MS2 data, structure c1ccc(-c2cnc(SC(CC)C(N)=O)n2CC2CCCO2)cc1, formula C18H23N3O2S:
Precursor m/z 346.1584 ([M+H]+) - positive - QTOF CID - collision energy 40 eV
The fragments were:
DOMINANT | 176.041 [C9H8N2S+] 217.080 [C12H13N2S+] 177.048 [C9H9N2S+] 301.138 [C17H21N2OS+] 261.105 [C14H17N2OS+] 259.090 [C14H15N2OS+]
INTERMEDIATE | 329.131 [C18H21N2O2S+] 85.065 [C5H9O+] 245.075 [C13H13N2OS+] 175.033 [C9H7N2S+] 178.046 67.054 [C5H7+]
Collision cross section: 181.2
